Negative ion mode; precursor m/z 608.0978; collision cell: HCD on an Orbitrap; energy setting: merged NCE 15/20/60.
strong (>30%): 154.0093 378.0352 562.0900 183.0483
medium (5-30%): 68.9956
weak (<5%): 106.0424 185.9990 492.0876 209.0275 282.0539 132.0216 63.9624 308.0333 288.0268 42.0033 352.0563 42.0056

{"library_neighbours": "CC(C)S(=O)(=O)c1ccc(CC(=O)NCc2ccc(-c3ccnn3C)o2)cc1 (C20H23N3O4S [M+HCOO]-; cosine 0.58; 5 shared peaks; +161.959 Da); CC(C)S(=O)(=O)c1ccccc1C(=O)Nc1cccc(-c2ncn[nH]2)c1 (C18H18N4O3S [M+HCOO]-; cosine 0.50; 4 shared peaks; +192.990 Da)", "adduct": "[M+HCOO]-", "formula": "C25H20F7NO4S", "groups": "amide, sulfone, alcohol, benzene ring, trifluoromethyl, aryl fluoride", "smiles": "CCS(=O)(=O)c1ccc(CC(=O)Nc2ccc(-c3ccc(C(O)(C(F)(F)F)C(F)(F)F)cc3F)cc2)cc1"}
